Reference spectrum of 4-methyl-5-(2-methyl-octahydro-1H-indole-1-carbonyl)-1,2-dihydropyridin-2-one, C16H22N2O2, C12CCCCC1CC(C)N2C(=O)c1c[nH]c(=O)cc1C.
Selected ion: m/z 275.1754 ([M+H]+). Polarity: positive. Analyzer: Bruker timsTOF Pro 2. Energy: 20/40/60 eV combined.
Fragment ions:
mz_array <- c(275.1757, 136.0402, 108.0453, 140.1443, 81.0703, 138.1286, 80.0499, 153.0668, 138.0555, 79.0547)
intensity_array <- c(100, 44, 17, 13, 11, 11, 7, 6, 5, 3)
ann <- c("C16H23N2O2+", "C7H6NO2+", "C6H6NO+", "C9H18N+", "C6H9+", "C9H16N+", "C5H6N+", "C7H9N2O2+", "C7H8NO2+", "C6H7+")
Collision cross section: 169.3
